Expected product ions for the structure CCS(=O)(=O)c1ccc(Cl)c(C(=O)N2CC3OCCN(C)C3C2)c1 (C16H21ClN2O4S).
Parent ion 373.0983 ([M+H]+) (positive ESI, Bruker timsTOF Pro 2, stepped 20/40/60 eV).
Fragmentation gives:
**tall (above 30% of base peak)** 137.987 202.957 [C7H4ClO3S+] 230.988 [C9H8ClO3S+] 373.099 [C16H22ClN2O4S+]
**medium (5-30%)** 109.992 298.030 [C13H13ClNO3S+]
